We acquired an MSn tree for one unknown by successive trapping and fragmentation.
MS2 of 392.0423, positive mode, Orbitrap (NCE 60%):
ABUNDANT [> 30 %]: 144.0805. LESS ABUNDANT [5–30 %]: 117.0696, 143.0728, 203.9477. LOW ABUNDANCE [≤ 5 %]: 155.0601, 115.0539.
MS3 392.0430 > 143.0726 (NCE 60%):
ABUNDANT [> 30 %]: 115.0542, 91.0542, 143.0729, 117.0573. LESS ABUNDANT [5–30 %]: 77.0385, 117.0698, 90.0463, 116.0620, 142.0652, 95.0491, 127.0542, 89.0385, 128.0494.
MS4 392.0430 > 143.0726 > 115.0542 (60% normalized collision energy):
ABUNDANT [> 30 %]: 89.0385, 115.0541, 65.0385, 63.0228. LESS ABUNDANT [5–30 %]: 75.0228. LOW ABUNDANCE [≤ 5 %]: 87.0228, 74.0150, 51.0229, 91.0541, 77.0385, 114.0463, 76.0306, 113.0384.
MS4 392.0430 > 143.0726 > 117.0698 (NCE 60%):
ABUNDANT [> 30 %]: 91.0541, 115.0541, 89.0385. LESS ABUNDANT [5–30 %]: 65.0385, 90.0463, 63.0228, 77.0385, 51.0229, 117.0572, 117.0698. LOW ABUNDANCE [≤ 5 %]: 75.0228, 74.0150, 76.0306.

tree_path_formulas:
C17H19BrN3OS+ -(C7H10BrN2OS)-> C10H9N+ -(CH2N)-> C9H7+
C17H19BrN3OS+ -(C7H10BrN2OS)-> C10H9N+ -(CN)-> C9H9+
Question: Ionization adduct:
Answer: [M+H]+
Question: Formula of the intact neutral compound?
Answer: C17H18BrN3OS
Question: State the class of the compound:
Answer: Indoles
Question: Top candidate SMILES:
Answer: CC(C)c1sc(Br)nc1C(=O)NCCc1c[nH]c2ccccc12
